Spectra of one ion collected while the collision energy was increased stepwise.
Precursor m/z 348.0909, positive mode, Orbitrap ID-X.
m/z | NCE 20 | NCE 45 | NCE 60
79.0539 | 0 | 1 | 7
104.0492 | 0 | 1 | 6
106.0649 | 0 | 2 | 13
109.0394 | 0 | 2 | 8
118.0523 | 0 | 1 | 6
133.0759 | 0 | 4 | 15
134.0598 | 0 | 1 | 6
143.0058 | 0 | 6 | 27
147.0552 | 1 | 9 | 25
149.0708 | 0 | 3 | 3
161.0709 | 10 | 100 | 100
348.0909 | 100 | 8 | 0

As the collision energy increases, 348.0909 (C17H16ClFN3O2+) gives way to 161.0709 (C9H9N2O+) as the dominant ion.
Identify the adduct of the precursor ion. [M+H]+
Can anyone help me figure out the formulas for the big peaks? 161.0709 C9H9N2O+; 147.0552 C8H7N2O+; 143.0058 C7H5ClF+; 133.0759 C8H9N2+
Elemental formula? C17H15ClFN3O2
Molecular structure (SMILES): Cn1nccc1-c1ccc(CNC(=O)Cc2c(F)cccc2Cl)o1
